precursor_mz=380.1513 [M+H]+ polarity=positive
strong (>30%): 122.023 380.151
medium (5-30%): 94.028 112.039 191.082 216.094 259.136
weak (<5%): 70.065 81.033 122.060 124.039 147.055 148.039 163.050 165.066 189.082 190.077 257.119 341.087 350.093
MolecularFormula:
C20H18FN5O2
Which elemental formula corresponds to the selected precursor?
C20H19FN5O2+
Q: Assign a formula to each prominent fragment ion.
259.136 C14H16FN4+; 216.094 C12H11FN3+; 191.082 C10H11N2O2+; 122.023 C6H4NO2+; 94.028 C5H4NO+
Connectivity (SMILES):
O=C(c1cncc(O)c1)N1CCN(c2ncnc(-c3ccccc3)c2F)CC1
Which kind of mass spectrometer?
Orbitrap ID-X
Collision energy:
stepped or merged NCE 20/45/60
